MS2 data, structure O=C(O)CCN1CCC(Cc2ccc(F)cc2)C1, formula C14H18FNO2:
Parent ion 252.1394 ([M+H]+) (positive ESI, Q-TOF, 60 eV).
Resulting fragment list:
Major, >30%	109.045 [C7H6F+]
Moderate, 5-30%	149.077 [C10H10F+] 134.053 [C9H7F+] 133.046 [C9H6F+] 129.070 [C10H9+] 128.063 [C10H8+] 83.030
Minor, <5%	147.061 [C10H8F+]
